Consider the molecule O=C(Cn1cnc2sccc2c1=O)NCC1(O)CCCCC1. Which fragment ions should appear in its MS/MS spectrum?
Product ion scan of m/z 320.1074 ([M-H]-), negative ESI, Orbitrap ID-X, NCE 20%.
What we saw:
#m/z Relative annotation
41.998 0.118 CNO-
150.997 0.051 C6H3N2OS-
154.087 0.226 C8H12NO2-
165.012 0.283 C7H5N2OS-
320.107 1.000 C15H18N3O3S-
